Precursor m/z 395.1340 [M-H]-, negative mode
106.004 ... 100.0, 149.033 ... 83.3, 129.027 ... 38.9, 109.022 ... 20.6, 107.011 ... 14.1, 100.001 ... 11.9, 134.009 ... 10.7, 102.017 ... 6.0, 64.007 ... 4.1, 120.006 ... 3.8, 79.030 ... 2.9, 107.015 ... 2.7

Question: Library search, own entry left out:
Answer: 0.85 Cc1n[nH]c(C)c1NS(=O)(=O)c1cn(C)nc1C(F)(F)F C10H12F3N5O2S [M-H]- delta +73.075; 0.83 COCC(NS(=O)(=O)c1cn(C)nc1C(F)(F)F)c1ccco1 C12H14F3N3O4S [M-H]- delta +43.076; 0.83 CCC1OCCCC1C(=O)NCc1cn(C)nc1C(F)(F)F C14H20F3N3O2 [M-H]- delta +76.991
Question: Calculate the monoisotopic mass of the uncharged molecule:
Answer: 396.1409
Question: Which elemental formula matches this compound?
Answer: C18H19F3N4O3
Question: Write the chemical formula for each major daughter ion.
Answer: 149.033 C5H4F3N2-, 134.009 C4HF3N2-, 129.027 C5H3F2N2-
Question: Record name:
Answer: 1-methyl-N-[4-methyl-3-(morpholine-4-carbonyl)phenyl]-5-(trifluoromethyl)-1H-pyrazole-4-carboxamide
Question: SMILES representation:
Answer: Cc1ccc(NC(=O)c2cnn(C)c2C(F)(F)F)cc1C(=O)N1CCOCC1
Question: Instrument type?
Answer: Bruker timsTOF Pro 2
Question: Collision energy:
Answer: 60 eV
Question: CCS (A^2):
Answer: 191.2
